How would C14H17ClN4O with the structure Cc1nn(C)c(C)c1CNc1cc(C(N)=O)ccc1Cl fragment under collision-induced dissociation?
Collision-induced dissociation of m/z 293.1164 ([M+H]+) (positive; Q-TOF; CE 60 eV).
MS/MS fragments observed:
productMz = [123.092, 82.066, 94.066, 90.034, 109.076, 126.011, 196.087, 169.077, 111.093, 138.011, 68.050, 102.034, 108.069, 154.066, 140.027, 197.092, 99.001];
i = [1.000, 0.284, 0.097, 0.094, 0.055, 0.049, 0.044, 0.041, 0.040, 0.031, 0.030, 0.030, 0.025, 0.025, 0.023, 0.022, 0.022];
assignment = ["C7H11N2+", "", "C6H8N+", "C6H4N+", "C6H9N2+", "C6H5ClN+", "C12H10N3+", "", "C6H11N2+", "C7H5ClN+", "", "C7H4N+", "C6H8N2+", "", "C7H7ClN+", "", ""]
Collision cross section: 162.8
